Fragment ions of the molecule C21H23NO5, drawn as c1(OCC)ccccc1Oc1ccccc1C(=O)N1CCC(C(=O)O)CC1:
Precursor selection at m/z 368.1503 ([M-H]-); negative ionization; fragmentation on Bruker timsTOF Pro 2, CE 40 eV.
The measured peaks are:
108.022 0.490
108.046 0.447
109.030 0.752
128.071 0.332
137.060 0.238
176.108 0.768
185.061 0.233
204.103 0.253
211.040 0.237
296.131 0.215
322.110 1.000
368.150 0.216
